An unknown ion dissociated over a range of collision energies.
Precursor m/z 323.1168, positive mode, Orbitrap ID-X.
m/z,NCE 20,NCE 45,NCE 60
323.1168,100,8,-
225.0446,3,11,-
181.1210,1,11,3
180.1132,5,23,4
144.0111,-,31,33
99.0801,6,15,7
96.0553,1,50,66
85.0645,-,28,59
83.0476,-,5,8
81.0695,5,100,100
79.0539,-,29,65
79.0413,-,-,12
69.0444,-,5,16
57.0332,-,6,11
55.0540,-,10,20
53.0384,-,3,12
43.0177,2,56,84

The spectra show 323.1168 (C14H19N4O3S+) as the strongest signal at low energy, with 81.0695 (C6H9+) taking its place at high energy.
What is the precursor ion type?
[M+H]+
Composition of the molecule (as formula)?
C14H18N4O3S
Write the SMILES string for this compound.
c1ccncc1S(=O)(=O)Nc1cnn(CC2CCCCO2)c1
